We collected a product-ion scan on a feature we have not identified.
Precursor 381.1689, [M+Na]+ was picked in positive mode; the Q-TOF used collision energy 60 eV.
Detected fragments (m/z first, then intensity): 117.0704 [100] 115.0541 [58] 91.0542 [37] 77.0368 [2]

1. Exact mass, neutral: 358.1794
2. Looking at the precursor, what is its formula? C22H22N4NaO+
3. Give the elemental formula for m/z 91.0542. C7H7+
4. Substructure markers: 91.0542 = benzyl/tropylium
5. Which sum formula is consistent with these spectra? C22H22N4O
6. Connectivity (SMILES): c12ccccc1n(Cc1ccc(C=C)cc1)c(=O)n1nc(CCCC)nc21
